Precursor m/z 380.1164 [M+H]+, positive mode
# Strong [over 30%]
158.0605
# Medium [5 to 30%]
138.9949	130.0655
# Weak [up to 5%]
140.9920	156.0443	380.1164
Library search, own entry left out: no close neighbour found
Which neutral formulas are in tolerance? C21H18ClN3O2 (+1.0 ppm), C10H25N3O8S2 (+2.2 ppm), C16H20F3NO4S (+6.9 ppm), C10H18ClN9O5 (-7.4 ppm), C11H13F4N9O2 (-9.8 ppm); 127 CHNOPSFCl formulas within 10 ppm
What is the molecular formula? C21H18ClN3O2
Equivalents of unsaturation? 14
Which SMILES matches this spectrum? O=C(c1ccc(Cl)cc1)N1CCN(C(=O)c2cccc3ncccc23)CC1
Which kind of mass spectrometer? Bruker timsTOF Pro 2
Energy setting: 40 eV
Collision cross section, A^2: 193.3
